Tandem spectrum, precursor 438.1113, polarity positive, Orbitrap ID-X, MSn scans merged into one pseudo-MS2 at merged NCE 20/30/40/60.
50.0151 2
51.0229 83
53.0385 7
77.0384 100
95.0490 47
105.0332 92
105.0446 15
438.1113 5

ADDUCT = [M+H]+
NEUTRAL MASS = 437.1045
FORMULA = C22H19N3O5S
DIAGNOSTIC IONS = 105.0332 = benzoyl; 77.0384 = phenyl
SMILES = COc1cc(NC2=NS(=O)(=O)c3ccccc32)c(OC)cc1NC(=O)c1ccccc1
